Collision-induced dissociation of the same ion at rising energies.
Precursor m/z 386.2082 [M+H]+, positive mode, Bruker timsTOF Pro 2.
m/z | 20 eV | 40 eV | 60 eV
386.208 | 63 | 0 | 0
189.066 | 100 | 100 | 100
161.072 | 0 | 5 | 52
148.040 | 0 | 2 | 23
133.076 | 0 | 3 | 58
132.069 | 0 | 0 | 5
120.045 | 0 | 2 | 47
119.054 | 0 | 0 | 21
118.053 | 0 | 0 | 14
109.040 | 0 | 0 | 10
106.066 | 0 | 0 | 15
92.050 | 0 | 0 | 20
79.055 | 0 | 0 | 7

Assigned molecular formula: C21H27N3O4
SMILES: Cc1ccc(-c2nn(C)cc2C(=O)N2CCC3CC(CC(=O)O)CCC3C2)o1
